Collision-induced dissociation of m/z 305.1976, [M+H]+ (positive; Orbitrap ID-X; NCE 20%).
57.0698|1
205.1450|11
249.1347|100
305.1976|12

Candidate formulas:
C9H24N10S (-0.9 ppm), C16H24N4O2 (+1.3 ppm), C13H25FN4O3 (-2.5 ppm), C11H25ClN8 (+4.1 ppm), C15H29ClN2O2 (-4.7 ppm); 7 CHNOPSFCl formulas within 5 ppm
Anyone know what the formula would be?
C16H24N4O2
Parent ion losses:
C4H8 (butene) to 249.1347, C5H8O2 (a Boc group, as isobutene + CO2) to 205.1450
Equivalents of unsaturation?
7
Which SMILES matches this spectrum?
CC(C)(C)OC(=O)N1CCN(c2ccc(C3CC3)nn2)CC1
Identity:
Tert-butyl 4-(6-cyclopropylpyridazin-3-yl)piperazine-1-carboxylate
